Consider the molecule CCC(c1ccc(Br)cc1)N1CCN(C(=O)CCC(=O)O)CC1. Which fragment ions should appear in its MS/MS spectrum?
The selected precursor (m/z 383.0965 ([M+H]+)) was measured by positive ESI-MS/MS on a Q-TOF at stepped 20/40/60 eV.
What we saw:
87.0920   0.15 = C4H11N2+ | 90.0467   0.07 | 117.0702   0.36 = C9H9+ | 118.0777   0.39 = C9H10+ | 141.1027   0.14 = C7H13N2O+ | 168.9651   1.00 = C7H6Br+ | 169.0976   0.90 = C8H13N2O2+ | 187.1083   0.91 = C8H15N2O3+ | 196.9963   0.42 = C9H10Br+ | 383.0967   0.10 = C17H24BrN2O3+
